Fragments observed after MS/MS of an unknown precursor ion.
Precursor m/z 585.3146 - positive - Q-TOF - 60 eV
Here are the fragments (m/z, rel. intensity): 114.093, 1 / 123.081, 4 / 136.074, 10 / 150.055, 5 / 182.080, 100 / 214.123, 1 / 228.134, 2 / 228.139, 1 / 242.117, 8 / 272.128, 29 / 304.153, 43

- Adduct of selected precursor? [2M+Na]+
- Calculate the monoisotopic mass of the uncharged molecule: 281.1627
- Formula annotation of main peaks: 304.153 C15H23NNaO4+; 182.080 C7H13NNaO3+; 150.055 C8H8NO2+; 136.074 C6H11NNaO+; 123.081 C8H11O+
- Write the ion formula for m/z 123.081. C8H11O+
- What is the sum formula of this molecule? C15H23NO4
- Please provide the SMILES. COCC1(C(=O)O)CCCN1C(=O)C=C1CCCCC1
